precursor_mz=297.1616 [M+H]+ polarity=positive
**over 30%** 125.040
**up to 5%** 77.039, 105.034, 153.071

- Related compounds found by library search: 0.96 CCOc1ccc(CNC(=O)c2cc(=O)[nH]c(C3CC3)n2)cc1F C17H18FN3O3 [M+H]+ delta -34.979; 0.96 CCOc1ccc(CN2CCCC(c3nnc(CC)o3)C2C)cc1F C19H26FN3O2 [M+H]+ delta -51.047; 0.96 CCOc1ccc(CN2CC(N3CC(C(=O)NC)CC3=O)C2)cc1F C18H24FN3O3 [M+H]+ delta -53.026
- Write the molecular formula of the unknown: C15H21FN2O3
- Write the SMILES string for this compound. CCOc1ccc(CN2CCCC(O)(C(N)=O)C2)cc1F
- Which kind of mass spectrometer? Bruker timsTOF Pro 2
- Collision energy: 40 eV
- Collision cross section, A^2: 173.0
